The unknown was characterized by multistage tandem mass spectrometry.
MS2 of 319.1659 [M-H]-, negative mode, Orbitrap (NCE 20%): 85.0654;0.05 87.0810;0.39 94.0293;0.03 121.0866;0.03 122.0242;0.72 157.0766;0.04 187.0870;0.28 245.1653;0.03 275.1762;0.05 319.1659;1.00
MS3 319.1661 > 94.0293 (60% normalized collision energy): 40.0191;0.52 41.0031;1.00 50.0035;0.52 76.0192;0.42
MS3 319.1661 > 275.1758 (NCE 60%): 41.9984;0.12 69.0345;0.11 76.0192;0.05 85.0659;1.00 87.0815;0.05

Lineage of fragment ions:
C17H23N2O4- -(C12H19NO3)-> C5H4NO-
C17H23N2O4- -(CO2)-> C16H23N2O2-
- What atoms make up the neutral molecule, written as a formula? C17H24N2O4
- Give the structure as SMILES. CC(C)CCOC1CCN(C(=O)c2ccc(C(=O)O)cn2)CC1
